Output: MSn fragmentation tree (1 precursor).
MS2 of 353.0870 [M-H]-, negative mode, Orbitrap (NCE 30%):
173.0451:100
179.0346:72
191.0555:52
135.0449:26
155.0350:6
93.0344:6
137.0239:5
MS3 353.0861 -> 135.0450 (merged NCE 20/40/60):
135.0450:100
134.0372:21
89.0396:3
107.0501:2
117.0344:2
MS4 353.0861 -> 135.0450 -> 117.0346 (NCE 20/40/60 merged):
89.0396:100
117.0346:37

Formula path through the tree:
C16H17O9- -(C8H10O7)-> C8H7O2- -(H2O)-> C8H5O-
Formula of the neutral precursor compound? C16H18O9
From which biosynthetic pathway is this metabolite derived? Shikimates and Phenylpropanoids > Phenylpropanoids (C6-C3) > Cinnamic acids and derivatives
Resolved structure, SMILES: O=C(C=Cc1ccc(O)c(O)c1)OC1C(O)CC(O)(C(=O)O)CC1O
Which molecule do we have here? Cryptochlorogenic acid
